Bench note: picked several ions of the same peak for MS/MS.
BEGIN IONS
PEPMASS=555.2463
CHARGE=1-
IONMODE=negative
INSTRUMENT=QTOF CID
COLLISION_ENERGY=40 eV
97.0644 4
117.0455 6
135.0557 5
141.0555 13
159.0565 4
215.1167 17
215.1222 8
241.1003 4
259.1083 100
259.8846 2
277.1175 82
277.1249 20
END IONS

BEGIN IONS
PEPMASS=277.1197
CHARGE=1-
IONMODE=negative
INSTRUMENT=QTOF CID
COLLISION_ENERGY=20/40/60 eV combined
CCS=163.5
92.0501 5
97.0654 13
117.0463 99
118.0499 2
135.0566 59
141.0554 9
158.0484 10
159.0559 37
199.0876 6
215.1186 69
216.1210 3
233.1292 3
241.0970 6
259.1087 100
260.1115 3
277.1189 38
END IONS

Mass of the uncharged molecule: 278.1268 from 555.2463 as [2M-H]-, 278.1270 from 277.1197 as [M-H]-.
Question: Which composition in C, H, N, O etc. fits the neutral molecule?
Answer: C14H18N2O4
Question: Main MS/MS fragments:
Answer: from the [M-H]- precursor, 259.1087 C14H15N2O3-, 215.1186 C13H15N2O-, 159.0559 C9H7N2O-, 135.0566 C7H7N2O-, 117.0463 C7H5N2-
Question: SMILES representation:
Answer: CC(C)(CC(=O)O)CC(=O)Nc1ccccc1C(N)=O
